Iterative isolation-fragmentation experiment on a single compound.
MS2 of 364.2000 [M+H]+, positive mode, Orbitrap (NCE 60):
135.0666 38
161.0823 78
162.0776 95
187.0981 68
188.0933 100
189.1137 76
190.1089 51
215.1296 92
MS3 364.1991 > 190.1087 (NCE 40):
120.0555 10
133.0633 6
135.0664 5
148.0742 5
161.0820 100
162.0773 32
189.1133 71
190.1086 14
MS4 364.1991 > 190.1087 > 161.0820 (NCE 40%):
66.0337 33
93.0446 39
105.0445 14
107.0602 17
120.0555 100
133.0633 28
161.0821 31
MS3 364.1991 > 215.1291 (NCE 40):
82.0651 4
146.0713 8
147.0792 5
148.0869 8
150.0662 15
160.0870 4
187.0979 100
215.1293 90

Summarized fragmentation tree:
C18H22N9+ -(C9H10N4)-> C9H12N5+ -(CH3N)-> C8H9N4+
C18H22N9+ -(C6H7N5)-> C12H15N4+
{"formula": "C18H21N9", "smiles": "C1CN(c2nccn3nc(C)cc23)CCCN1c1ccc2nnc(C)n2n1"}
